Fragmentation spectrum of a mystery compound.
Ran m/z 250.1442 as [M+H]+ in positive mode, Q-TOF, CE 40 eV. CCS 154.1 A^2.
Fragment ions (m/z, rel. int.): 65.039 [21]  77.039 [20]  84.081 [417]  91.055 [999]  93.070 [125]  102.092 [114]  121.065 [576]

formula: C14H19NO3
smiles: COc1ccccc1CC(=O)N1CCCC(O)C1
